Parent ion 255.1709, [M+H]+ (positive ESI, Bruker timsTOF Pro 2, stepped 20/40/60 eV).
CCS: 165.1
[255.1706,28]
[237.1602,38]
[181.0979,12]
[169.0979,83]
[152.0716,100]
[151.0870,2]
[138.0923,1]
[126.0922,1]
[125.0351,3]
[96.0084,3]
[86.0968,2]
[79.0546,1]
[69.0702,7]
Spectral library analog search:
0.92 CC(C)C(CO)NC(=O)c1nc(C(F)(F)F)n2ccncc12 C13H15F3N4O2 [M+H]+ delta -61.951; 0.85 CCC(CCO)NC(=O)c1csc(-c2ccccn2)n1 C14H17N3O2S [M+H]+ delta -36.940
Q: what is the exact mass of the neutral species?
254.1630
Formulas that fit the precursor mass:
C10H23FN2O4 (-2.2 ppm), C13H22N2O3 (+2.3 ppm), C11H24F2N2S (+3.1 ppm), C8H23ClN6O (+5.7 ppm), C11H19FN6 (-7.5 ppm); 8 CHNOPSFCl formulas within 10 ppm
Neutral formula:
C13H22N2O3
Which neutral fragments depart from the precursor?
H2O (water) to 237.1602
Molecular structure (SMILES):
CC(C)(CO)CNC(=O)c1cc(C(C)(C)C)on1
